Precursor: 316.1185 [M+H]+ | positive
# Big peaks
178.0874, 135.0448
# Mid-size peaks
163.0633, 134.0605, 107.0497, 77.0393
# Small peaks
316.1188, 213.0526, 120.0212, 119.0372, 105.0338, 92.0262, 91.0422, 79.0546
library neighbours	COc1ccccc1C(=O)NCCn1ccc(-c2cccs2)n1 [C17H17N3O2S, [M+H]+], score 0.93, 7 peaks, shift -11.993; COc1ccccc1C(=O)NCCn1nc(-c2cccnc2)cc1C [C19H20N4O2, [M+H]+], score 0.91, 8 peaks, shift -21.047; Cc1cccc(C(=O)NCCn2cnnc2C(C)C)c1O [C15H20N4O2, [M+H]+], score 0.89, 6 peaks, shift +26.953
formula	C17H17NO5
fragments	178.0874 C10H12NO2+; 163.0633 C9H9NO2+; 135.0448 C8H7O2+; 134.0605 C8H8NO+; 119.0372 C7H5NO+; 107.0497 C7H7O+; 92.0262 C6H4O+; 77.0393 C6H5+
smiles	COc1ccccc1C(=O)NCCOc1ccc2c(c1)OCO2
instrument	Bruker timsTOF Pro 2
collision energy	stepped 20/40/60 eV
ccs	174.8
